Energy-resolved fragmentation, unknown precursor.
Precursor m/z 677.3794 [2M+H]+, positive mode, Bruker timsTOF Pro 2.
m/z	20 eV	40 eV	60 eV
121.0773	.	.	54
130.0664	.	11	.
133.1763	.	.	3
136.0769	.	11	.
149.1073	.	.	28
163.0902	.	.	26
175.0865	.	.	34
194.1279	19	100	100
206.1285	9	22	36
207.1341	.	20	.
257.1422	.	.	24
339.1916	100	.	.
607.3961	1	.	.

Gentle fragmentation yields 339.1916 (C18H23N6O+) as the main ion, while stronger fragmentation makes 194.1279 (C10H16N3O+) the main ion.
Interpreted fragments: 339.1916 C18H23N6O+, 257.1422 C14H17N4O+, 206.1285 C11H16N3O+, 194.1279 C10H16N3O+, 175.0865 C10H11N2O+, 149.1073 C9H13N2+, 130.0664 C9H8N+, 121.0773 C7H9N2+
Give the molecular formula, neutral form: C18H22N6O
Candidate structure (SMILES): Cc1nc(NCC2CCC(=O)N(C)C2c2cnn(C)c2)ccc1C#N
